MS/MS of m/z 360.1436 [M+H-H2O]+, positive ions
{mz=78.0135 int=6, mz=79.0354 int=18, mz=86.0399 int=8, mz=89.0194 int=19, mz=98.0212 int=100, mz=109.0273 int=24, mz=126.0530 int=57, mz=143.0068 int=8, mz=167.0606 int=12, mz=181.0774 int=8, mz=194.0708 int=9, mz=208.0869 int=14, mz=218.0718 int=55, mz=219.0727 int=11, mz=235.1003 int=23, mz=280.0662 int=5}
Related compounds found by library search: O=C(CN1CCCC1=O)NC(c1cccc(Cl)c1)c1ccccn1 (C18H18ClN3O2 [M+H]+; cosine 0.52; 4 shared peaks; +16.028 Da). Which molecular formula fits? C18H18F3N5O. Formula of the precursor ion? C18H17F3N5+. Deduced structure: Cc1nn(-c2ccccc2)c2nc(C(=O)NC(CCN)C(F)(F)F)ccc12. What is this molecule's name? N-(4-amino-1,1,1-trifluorobutan-2-yl)-3-methyl-1-phenyl-1H-pyrazolo[3,4-b]pyridine-6-carboxamide. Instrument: Bruker timsTOF Pro 2. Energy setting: 60 eV. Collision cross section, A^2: 181.6.
